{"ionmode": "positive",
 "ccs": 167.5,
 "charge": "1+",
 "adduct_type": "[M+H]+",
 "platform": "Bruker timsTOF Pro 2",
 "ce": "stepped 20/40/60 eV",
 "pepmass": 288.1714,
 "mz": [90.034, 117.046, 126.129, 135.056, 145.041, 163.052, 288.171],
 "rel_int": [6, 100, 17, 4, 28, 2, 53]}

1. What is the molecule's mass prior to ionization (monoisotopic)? 287.1634
2. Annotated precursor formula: C16H22N3O2+
3. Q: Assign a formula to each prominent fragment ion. 145.041 C8H5N2O+; 126.129 C8H16N+; 117.046 C7H5N2+
4. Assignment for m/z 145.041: C8H5N2O+
5. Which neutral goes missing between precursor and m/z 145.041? C8H17NO
6. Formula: C16H21N3O2
7. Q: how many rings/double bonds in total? 8
8. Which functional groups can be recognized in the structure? amide; alcohol; pyridine; piperidine
9. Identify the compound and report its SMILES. CCC1(CO)CCN(C(=O)c2ccc3cc[nH]c3n2)CC1
